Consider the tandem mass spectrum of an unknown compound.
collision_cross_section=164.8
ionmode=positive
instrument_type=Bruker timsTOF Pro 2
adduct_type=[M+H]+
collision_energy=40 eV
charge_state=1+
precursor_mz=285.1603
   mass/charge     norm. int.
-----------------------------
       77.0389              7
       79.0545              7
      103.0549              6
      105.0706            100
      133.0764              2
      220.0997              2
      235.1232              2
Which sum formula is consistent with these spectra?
C17H20N2O2
SMILES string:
COCC(=O)Nc1ccccc1NCc1ccccc1C
